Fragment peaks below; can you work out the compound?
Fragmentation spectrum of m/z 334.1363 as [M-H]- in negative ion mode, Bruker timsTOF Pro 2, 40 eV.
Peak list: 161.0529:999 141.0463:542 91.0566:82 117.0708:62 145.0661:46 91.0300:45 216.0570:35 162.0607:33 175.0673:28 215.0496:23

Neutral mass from [M-H]-: 334.1363 + 1.0073 = 335.1436 Da.
How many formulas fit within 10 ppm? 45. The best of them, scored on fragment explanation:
C20H18FN3O +0.6 ppm, 100%
C13H15F2N9 +5.2 ppm, 100%
C15H21N5O2S +5.9 ppm, 100%
C20H18FN3O and C13H15F2N9 explain the fragments about equally well. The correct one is C20H18FN3O (+0.6 ppm, RDBE 13).
Assign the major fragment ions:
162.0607 C9H7FN2-, loss of C11H10NO
161.0529 C9H6FN2-, loss of C11H11NO
145.0661 C10H9O-, loss of C10H8FN3
141.0463 C9H5N2-, loss of C11H12FNO
117.0708 C9H9-, loss of C11H8FN3O
Formula C20H18FN3O - structure O=C(NCc1ccc(-n2ccnc2)c(F)c1)C1CC1c1ccccc1.
Any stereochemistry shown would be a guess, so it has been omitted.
